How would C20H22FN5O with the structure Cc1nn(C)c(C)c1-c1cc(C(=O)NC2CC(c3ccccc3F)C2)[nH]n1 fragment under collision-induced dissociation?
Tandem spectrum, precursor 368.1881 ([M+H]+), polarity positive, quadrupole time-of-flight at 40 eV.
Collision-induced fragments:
large (> 30 %): 203.0933
medium (5–30 %): 147.0924 / 175.0878 / 132.0691
small (≤ 5 %): 106.0656 / 131.0615 / 146.0842 / 79.0544
